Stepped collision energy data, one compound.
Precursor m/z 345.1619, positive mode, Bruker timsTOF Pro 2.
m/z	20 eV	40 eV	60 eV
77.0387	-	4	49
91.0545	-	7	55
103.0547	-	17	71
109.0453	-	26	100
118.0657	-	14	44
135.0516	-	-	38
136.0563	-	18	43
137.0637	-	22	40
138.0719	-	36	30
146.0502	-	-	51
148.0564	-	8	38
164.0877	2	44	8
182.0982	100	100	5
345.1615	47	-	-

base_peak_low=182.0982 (C10H13FNO+); base_peak_high=109.0453 (C7H6F+)
1. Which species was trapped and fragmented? [M+H]+
2. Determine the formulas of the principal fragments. 182.0982 C10H13FNO+; 164.0877 C10H11FN+; 148.0564 C9H7FN+; 138.0719 C8H9FN+; 137.0637 C8H8FN+; 136.0563 C8H7FN+; 109.0453 C7H6F+; 103.0547 C8H7+
3. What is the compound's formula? C19H21FN2O3
4. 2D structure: O=C(NCCc1cccc(O)c1)N1CCOC(c2cccc(F)c2)C1
5. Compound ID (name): 2-(3-fluorophenyl)-N-[2-(3-hydroxyphenyl)ethyl]morpholine-4-carboxamide
